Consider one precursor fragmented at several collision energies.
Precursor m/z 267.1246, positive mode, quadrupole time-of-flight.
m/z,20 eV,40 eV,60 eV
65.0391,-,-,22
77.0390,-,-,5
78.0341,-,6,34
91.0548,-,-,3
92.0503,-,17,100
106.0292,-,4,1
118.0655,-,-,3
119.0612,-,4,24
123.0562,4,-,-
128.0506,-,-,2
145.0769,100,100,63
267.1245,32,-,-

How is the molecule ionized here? [M+H]+. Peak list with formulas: 145.0769 C9H9N2+; 119.0612 C7H7N2+; 78.0341 C5H4N+. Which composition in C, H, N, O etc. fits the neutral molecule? C15H14N4O. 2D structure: CC(NC(=O)c1ccccn1)c1nc2ccccc2[nH]1.
